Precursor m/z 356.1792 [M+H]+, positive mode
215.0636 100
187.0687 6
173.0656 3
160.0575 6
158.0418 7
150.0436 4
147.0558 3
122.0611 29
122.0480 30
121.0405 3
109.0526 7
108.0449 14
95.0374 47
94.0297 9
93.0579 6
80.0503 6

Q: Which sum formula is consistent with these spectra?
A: C17H23F2N3O3
Q: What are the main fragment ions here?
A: 215.0636 C9H9F2N2O2+; 109.0526 C6H7NO+; 108.0449 C6H6NO+
Q: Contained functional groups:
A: urea; pyridine; morpholine
Q: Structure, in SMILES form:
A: CC1(C2CC2)CN(C(=O)NCc2ccncc2OCC(F)F)CCO1
Q: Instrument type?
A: Bruker timsTOF Pro 2
Q: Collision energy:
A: 60 eV
Q: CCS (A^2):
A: 189.5
